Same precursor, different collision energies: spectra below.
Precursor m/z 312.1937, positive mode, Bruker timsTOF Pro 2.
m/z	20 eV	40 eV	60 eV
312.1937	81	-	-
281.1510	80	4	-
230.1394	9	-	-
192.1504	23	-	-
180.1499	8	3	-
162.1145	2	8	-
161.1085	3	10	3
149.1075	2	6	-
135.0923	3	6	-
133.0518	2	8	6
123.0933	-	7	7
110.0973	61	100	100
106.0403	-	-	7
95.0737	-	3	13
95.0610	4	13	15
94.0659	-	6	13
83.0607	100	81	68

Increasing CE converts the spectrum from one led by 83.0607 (C4H7N2+) to one led by 110.0973 (C7H12N+).
{"adduct": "[M+H]+", "formula": "C16H21N7", "name": "5-({[(2R,3S)-1-methyl-2-(1-methyl-1H-imidazol-5-yl)piperidin-3-yl]methyl}amino)pyrazine-2-carbonitrile", "smiles": "CN1CCCC(CNc2cnc(C#N)cn2)C1c1cncn1C"}
